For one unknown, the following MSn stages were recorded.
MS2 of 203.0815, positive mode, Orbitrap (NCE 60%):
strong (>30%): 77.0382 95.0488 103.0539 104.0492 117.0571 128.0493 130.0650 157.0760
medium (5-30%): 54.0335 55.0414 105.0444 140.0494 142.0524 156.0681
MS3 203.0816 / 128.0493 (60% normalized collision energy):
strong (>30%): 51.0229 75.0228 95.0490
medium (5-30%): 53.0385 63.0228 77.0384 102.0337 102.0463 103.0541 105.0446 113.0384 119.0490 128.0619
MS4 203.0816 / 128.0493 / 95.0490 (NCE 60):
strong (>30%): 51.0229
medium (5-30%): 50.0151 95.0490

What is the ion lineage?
C11H11N2O2+, minus C2H5NO2 gives C9H6N+
Precursor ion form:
[M+H]+
What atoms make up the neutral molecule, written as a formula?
C11H10N2O2
Connectivity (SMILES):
O=C(O)Cc1cnn(-c2ccccc2)c1
